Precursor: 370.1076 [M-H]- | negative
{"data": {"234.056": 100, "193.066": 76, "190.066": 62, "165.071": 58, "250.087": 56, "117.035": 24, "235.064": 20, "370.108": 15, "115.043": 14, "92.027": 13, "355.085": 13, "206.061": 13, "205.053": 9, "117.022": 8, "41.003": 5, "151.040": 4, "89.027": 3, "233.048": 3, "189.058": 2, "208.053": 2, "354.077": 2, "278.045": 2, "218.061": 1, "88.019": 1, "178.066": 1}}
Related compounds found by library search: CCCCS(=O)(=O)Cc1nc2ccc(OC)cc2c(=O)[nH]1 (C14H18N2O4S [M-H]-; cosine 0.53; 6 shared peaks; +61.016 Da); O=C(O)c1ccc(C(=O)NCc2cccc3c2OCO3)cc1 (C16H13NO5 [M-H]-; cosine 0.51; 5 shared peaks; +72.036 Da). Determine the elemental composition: C23H17NO4. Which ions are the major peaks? 250.087 C16H12NO2-; 234.056 C15H8NO2-; 193.066 C14H9O-; 190.066 C14H8N-; 117.035 C8H5O-. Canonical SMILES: COc1cccc(C(=O)Nc2oc3ccccc3c(=O)c2-c2ccccc2)c1. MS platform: Orbitrap ID-X, MSn scans merged into one pseudo-MS2. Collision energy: NCE 20/40/45/60 merged.
